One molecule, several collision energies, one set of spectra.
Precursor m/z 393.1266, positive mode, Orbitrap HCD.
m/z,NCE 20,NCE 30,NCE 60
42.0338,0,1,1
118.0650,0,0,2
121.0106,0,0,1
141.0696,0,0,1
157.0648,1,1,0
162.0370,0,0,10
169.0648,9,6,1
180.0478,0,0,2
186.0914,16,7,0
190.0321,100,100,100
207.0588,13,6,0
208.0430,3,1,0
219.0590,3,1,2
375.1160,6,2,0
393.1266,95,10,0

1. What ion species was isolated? [M+H]+
2. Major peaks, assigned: 207.0588 C10H11N2OS+; 190.0321 C10H8NOS+; 186.0914 C12H12NO+; 162.0370 C9H8NS+
3. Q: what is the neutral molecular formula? C22H20N2O3S
4. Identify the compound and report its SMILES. CCc1nc2ccc(C(=O)N3CCC4(CC3)OC(=O)c3ccccc34)cc2s1
